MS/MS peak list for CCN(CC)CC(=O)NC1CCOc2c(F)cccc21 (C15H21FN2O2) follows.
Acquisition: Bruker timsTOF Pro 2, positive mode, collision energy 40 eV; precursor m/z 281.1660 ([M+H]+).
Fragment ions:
123.0613(999) <C8H8F+>
151.0558(919) <C9H8FO+>
103.0553(889)
86.0975(590) <C5H12N+>
77.0398(93)
131.0499(76)
133.0454(38) <C9H6F+>
